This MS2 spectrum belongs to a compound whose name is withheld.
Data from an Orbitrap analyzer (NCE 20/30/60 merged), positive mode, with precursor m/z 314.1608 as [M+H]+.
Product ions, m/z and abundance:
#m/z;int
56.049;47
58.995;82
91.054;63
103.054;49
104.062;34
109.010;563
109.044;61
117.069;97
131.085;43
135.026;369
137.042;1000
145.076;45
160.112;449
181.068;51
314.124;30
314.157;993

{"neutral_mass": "313.1539", "precursor_ion": "C16H20N5O2+", "formula": "C16H19N5O2", "smiles": "Cc1ccc(N2CC3CN(C(=O)c4cc(C)on4)CC3C2)nn1"}
